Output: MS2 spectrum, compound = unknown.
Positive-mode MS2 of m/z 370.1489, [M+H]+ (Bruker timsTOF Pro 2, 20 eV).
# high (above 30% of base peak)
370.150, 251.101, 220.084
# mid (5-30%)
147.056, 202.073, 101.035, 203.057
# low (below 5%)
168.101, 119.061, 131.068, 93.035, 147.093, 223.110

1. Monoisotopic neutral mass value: 369.1413
2. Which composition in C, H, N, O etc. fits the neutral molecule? C16H18F3N5O2
3. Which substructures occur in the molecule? amide; benzene ring; trifluoromethyl
4. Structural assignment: O=C(Cn1nnn(-c2ccccc2)c1=O)NC1CCC(C(F)(F)F)CC1
